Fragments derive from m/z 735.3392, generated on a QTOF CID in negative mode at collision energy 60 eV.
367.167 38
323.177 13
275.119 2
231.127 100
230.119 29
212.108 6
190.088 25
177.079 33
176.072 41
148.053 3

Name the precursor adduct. [2M-H]-. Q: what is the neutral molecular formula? C21H24N2O4. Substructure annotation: carboxylic acid; amide; benzene ring; pyridine; piperidine. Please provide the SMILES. Cc1cc(C(=O)N2CCCC(C(=O)O)C2)cc(C)c1OCc1cccnc1.
